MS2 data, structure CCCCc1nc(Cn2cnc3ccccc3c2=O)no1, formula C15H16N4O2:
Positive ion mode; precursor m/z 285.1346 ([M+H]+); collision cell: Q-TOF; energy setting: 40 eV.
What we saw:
97.0404, 64 = C4H5N2O+; 120.0454, 66 = C7H6NO+; 129.0453, 226 = C8H5N2+; 130.0309, 148 = C8H4NO+; 132.0451, 457; 139.0875, 138 = C7H11N2O+; 145.0402, 388 = C8H5N2O+; 147.0559, 961 = C8H7N2O+; 159.0559, 71 = C9H7N2O+; 160.0637, 77 = C9H8N2O+; 174.0668, 1000; 184.0512, 99; 186.0666, 590; 201.0777, 289 = C10H9N4O+; 202.0640, 258; 285.1356, 359 = C15H17N4O2+
